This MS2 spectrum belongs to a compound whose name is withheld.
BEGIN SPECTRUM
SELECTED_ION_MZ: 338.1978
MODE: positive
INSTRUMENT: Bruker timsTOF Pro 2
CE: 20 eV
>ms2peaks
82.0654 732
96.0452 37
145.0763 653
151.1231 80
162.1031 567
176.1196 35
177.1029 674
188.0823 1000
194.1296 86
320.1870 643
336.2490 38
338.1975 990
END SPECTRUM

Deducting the [M+H]+ adduct from the precursor gives 338.1978 - 1.0073 = 337.1905 Da.
Of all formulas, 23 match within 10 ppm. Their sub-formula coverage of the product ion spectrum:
C19H23N5O +0.8 ppm, 99%
C16H24FN5O2 -2.6 ppm, 99%
C17H28N3O2P -4.1 ppm, 99%
C16H27N5OS -9.2 ppm, 85%
Tied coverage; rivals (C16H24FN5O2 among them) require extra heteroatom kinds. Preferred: C19H23N5O, +0.8 ppm, RDBE 11.
What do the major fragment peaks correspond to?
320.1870 C19H22N5+, loss of water (H2O)
194.1296 C10H16N3O+, loss of C9H8N2
188.0823 C10H10N3O+, loss of C9H14N2
177.1029 C10H13N2O+, loss of C9H11N3
162.1031 C9H12N3+, loss of C10H12N2O
145.0763 C9H9N2+, loss of C10H15N3O
82.0654 C5H8N+, loss of C14H16N4O
Hit: N-[(1S)-1-(1H-1,3-benzodiazol-2-yl)ethyl]-1-(piperidin-4-yl)-1H-pyrrole-2-carboxamide, C19H23N5O, CC(NC(=O)c1cccn1C1CCNCC1)c1nc2ccccc2[nH]1
